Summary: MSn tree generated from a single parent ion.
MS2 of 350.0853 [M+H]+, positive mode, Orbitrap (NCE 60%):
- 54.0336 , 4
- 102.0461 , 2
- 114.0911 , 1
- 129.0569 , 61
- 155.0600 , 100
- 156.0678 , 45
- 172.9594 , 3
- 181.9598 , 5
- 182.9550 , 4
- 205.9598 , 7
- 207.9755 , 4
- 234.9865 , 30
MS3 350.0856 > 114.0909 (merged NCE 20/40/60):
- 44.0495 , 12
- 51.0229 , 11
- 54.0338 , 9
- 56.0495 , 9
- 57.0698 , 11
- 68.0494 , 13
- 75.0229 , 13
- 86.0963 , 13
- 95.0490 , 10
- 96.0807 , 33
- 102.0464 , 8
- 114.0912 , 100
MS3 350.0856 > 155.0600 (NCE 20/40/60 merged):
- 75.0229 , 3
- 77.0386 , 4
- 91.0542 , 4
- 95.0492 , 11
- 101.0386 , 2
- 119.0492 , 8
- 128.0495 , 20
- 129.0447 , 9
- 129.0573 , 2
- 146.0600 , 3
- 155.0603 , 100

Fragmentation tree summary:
C16H21BrN3O+ -(C10H9BrN2)-> C6H12NO+
C16H21BrN3O+ -(C6H14BrNO)-> C10H7N2+
Q: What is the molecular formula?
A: C16H20BrN3O
Q: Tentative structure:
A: CCC1CN(Cc2cnn(-c3ccc(Br)cc3)c2)CC1O
